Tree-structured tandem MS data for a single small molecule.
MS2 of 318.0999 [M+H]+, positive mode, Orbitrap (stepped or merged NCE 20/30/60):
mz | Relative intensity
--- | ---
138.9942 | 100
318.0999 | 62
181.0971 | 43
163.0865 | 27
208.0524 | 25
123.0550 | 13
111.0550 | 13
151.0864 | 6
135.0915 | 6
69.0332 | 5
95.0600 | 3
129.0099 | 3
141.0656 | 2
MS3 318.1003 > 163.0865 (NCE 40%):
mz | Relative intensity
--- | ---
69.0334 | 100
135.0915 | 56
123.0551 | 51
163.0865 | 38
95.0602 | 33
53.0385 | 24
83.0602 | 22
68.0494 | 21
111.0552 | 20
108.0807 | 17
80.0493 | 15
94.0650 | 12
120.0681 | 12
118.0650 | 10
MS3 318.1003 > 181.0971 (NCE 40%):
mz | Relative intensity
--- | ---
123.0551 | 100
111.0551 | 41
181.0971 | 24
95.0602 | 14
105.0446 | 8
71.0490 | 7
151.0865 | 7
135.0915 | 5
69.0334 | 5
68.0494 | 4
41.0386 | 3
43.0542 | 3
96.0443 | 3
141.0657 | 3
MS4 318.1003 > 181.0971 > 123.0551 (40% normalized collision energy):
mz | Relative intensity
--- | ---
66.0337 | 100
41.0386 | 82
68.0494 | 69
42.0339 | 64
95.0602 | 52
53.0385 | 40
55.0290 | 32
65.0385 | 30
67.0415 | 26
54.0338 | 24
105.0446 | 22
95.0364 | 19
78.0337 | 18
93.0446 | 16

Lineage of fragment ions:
C16H17ClN3O2+ -(C7H6ClNO)-> C9H11N2O+
formula: C16H16ClN3O2
smiles: Cc1ccc(=O)n(CC2CN(C(=O)c3ccccc3Cl)C2)n1
